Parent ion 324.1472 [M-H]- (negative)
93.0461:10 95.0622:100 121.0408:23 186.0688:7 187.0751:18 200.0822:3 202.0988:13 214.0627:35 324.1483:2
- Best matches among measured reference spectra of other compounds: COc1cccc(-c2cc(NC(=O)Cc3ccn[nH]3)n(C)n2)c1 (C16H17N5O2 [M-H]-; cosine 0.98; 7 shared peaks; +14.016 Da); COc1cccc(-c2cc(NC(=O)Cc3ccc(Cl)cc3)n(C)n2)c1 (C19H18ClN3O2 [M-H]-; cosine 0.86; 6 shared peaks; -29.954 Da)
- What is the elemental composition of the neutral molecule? C17H19N5O2
- Formula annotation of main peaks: 214.0627 C11H8N3O2-; 121.0408 C6H5N2O-; 95.0622 C5H7N2-
- Which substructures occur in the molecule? amide; methoxy; benzene ring; pyrazole
- In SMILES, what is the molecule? COc1cccc(-c2cc(NC(=O)Cc3cc(C)[nH]n3)n(C)n2)c1
- Which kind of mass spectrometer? Bruker timsTOF Pro 2
- Energy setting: 40 eV
- Collision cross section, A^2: 188.8
